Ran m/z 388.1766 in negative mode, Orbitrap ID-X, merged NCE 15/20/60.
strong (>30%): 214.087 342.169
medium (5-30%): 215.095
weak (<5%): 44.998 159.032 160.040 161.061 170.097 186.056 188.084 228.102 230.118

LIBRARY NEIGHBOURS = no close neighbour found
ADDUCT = [M+HCOO]-
FORMULA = C20H25NO4
PRECURSOR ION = C21H26NO6-
FRAGMENTS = 342.169 C20H24NO4-; 215.095 C13H13NO2-; 214.087 C13H12NO2-
NEUTRAL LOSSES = CH2O2 (formic acid from the adduct) to 342.169
RDBE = 9
CLASS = Phenol ethers / Anisoles
SMILES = COc1ccc(C2(C#N)CCC(C(=O)O)CC2)cc1OC1CCCC1
NAME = Cilomilast
